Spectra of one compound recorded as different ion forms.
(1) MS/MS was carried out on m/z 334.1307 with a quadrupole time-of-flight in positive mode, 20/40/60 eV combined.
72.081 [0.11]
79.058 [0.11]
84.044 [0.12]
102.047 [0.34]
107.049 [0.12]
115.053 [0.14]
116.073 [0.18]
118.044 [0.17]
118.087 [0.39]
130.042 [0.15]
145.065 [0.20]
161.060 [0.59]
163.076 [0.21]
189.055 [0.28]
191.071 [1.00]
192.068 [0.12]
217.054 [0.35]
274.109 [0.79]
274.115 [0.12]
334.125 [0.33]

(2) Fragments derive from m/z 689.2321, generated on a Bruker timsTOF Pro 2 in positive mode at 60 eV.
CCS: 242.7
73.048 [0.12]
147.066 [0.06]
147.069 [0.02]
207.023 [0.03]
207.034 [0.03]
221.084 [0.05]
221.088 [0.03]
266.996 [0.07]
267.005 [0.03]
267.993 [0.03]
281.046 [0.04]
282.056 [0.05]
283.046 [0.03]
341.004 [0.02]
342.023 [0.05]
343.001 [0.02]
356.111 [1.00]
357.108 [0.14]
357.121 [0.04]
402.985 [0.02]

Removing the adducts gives 333.1234 from 334.1307 as [M+H]+; 333.1214 from 689.2321 as [2M+Na]+.
{"formula": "C17H19NO6", "fragments": "from the [M+H]+ precursor, 274.109 C15H16NO4+; 191.071 C11H11O3+; 161.060 C10H9O2+; 118.087 C5H12NO2+; 102.047 C8H6+", "smiles": "COC(=O)C(C)(C)NC(=O)Cc1cc(=O)oc2cc(OC)ccc12"}
